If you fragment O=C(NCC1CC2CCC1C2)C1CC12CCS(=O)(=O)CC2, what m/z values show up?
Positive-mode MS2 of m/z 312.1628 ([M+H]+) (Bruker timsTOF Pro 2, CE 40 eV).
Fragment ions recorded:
"MZ","rel. int."
"67.056","2"
"77.040","18"
"91.055","28"
"93.071","100"
"109.102","46"
"126.129","33"
"151.022","3"
"159.048","13"
"187.043","3"
"312.163","3"
Collision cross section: 177.7
